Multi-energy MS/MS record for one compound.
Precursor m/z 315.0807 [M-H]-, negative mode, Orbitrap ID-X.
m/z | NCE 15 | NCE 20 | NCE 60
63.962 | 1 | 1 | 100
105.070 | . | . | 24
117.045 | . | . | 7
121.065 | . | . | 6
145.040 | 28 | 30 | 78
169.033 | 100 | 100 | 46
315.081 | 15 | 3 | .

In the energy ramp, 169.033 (C8H9O2S-) starts as the base peak and 63.962 (O2S-) ends as it.
Question: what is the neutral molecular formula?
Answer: C16H16N2O3S
Question: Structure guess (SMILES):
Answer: Cc1ccc(S(=O)(=O)N2CC(=O)Nc3ccccc32)cc1C
